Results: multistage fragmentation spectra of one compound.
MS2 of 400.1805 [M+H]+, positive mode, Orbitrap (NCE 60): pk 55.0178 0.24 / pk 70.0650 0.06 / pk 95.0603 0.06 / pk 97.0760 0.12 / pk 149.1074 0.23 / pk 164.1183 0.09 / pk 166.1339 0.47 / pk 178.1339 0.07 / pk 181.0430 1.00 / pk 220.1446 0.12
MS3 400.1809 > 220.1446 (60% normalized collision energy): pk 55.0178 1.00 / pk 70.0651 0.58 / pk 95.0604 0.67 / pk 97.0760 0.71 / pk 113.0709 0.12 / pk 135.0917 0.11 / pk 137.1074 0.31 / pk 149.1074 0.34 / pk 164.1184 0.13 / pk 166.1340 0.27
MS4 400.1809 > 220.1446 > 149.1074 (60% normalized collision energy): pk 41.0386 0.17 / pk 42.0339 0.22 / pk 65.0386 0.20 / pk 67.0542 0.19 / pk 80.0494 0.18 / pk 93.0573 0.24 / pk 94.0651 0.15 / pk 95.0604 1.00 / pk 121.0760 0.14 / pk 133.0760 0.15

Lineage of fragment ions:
C20H26N5O2S+ -(C8H8N2OS)-> C12H18N3O+ -(C3H5NO)-> C9H13N2+
1. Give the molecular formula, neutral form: C20H25N5O2S
2. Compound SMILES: Cc1cc(C2CCCN(C(=O)CCn3cnc4sc(C)c(C)c4c3=O)C2)n[nH]1
